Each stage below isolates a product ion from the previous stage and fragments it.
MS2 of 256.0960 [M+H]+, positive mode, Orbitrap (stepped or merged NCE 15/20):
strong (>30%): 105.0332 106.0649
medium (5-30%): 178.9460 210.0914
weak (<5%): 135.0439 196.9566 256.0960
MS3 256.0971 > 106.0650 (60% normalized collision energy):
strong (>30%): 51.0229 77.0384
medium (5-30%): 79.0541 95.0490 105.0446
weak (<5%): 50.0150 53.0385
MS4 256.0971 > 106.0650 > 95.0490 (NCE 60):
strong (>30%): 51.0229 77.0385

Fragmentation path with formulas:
C15H14NO3+ -(C8H6O3)-> C7H8N+
Q: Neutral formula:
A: C15H13NO3
Q: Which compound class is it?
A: Benzene and substituted derivatives / Benzoic acids and derivatives
Q: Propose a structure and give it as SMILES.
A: O=C(NC(C(=O)O)c1ccccc1)c1ccccc1
